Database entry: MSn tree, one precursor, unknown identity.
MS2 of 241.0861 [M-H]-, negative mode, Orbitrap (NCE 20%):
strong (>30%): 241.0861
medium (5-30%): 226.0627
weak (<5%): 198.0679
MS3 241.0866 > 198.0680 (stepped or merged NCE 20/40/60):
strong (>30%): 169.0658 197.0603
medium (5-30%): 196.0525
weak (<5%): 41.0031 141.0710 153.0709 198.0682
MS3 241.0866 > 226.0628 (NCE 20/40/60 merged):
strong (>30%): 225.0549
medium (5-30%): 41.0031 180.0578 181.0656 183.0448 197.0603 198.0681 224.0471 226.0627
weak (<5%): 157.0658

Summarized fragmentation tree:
C15H13O3- -(C2H3O)-> C13H10O2-
C15H13O3- -(CH3)-> C14H10O3-
Question: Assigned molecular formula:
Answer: C15H14O3
Question: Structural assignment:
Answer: c1cc(O)cc(C=Cc2cc(O)cc(OC)c2)c1
Question: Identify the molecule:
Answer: Thunalbene
